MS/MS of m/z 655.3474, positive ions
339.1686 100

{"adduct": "[2M+Na]+", "formula": "C18H24N2O3", "fragments": "339.1686 C18H24N2NaO3+", "instrument": "Bruker timsTOF Pro 2", "collision_energy": "40 eV", "ccs": "269.0"}
